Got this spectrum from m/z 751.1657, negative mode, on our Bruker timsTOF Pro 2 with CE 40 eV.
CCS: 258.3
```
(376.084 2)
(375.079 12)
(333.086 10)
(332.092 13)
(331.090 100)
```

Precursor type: [2M-H]-
Formula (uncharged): C15H21ClN2O5S
